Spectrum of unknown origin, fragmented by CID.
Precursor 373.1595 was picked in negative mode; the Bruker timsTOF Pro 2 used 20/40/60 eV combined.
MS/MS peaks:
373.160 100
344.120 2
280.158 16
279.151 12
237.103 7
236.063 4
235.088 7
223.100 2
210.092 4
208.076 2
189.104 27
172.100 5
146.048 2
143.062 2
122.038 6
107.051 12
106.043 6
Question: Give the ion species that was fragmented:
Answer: [M-H]-
Question: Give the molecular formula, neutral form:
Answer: C20H26N2O3S
Question: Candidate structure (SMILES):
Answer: CCCN1Cc2cccc(NS(=O)(=O)c3ccc(OCC)c(C)c3)c2C1
